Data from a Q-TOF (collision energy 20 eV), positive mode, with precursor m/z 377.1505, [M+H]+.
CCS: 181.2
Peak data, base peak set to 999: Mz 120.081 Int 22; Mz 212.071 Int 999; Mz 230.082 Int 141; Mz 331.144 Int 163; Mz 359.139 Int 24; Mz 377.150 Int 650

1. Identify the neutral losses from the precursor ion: CH2O2 (formic acid (or H2O + CO)) to 331.144
2. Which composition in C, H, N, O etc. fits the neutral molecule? C22H20N2O4
3. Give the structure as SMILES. O=C(NC(Cc1ccccc1)C(=O)O)c1cccc(OCc2cccnc2)c1
